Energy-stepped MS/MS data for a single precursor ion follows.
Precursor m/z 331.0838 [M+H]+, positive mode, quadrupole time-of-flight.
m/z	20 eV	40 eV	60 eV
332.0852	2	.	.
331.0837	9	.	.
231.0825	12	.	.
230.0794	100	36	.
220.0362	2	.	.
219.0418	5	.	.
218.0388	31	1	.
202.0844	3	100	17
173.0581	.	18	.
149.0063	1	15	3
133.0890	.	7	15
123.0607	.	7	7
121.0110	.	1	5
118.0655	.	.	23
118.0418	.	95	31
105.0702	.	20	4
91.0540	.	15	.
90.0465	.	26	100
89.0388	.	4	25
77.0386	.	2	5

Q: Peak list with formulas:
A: 230.0794 C11H11F3NO+, 218.0388 C10H8N3OS+, 202.0844 C10H11F3N+, 118.0655 C8H8N+, 91.0540 C7H7+, 89.0388 C7H5+
Q: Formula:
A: C13H13F3N4OS
Q: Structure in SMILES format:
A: CN(CC(F)(F)F)C(=O)c1ccc(CSc2nnc[nH]2)cc1
Q: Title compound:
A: N-methyl-4-[(4H-1,2,4-triazol-3-ylsulfanyl)methyl]-N-(2,2,2-trifluoroethyl)benzamide
